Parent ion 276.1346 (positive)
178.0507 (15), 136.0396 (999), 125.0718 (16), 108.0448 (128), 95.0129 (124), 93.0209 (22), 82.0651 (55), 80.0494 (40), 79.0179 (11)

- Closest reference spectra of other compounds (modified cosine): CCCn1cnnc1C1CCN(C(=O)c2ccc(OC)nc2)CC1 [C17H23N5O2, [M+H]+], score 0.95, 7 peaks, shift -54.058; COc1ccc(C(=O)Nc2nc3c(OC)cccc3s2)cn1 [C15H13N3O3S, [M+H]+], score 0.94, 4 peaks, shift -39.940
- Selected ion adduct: [M+H]+
- Neutral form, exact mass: 275.1270
- Give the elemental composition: C14H17N3O3
- Which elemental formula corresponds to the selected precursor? C14H18N3O3+
- Write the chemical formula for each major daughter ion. 136.0396 C7H6NO2+, 108.0448 C6H6NO+, 82.0651 C5H8N+
- Number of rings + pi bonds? 8
- Putative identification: 9-(6-methoxypyridine-3-carbonyl)-3,9-diazabicyclo[4.2.1]nonan-4-one
- Please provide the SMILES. c1cc(OC)ncc1C(=O)N1C2CCC1CC(=O)NC2
- MS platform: Bruker timsTOF Pro 2
- CE: 40 eV
- CCS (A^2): 163.0
